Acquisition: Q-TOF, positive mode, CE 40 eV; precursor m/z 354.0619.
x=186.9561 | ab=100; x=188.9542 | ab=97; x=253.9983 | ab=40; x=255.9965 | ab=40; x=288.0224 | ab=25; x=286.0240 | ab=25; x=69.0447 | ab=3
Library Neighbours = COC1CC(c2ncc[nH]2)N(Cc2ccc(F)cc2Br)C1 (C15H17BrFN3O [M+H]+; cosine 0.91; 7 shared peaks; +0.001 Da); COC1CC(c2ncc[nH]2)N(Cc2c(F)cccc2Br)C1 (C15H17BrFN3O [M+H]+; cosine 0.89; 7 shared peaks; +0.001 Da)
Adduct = [M+H]+
Formula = C15H17BrFN3O
Name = 2-[(2S,4R)-1-[(3-bromo-2-fluorophenyl)methyl]-4-methoxypyrrolidin-2-yl]-1H-imidazole
Smiles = C1(OC)CC(c2ncc[nH]2)N(Cc2cccc(Br)c2F)C1
